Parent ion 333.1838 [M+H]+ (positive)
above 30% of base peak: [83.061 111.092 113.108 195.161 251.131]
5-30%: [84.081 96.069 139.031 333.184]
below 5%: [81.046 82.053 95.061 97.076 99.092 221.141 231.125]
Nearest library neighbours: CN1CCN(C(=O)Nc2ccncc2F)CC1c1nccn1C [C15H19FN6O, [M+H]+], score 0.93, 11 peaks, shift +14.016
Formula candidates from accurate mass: C18H24F4O (+0.6 ppm), C18H25ClN4 (-0.8 ppm), C16H21FN6O (+1.3 ppm), C16H24N6S (-5.4 ppm), C20H25FO3 (-6.8 ppm); 34 CHNOPSFCl formulas within 10 ppm
Best-fit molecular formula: C16H21FN6O
Neutral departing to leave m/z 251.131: C4H6N2
Identify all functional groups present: tertiary amine; urea; pyridine; piperazine; imidazole; aryl fluoride
Which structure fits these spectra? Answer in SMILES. C(=O)(Nc1ccncc1F)N1CCN(CC)C(c2nccn2C)C1
MS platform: Bruker timsTOF Pro 2
Which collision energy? 20/40/60 eV combined
CCS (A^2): 176.3
